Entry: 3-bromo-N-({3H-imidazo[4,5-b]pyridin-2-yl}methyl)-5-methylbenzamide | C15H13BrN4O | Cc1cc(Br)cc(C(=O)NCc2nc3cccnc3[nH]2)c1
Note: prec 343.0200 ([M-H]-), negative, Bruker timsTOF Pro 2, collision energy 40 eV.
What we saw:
78.9192: 84
118.0415: 100
145.0519: 23
148.0513: 13
173.0470: 31
211.9717: 61
263.0934: 4
343.0203: 36
Collision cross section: 176.5
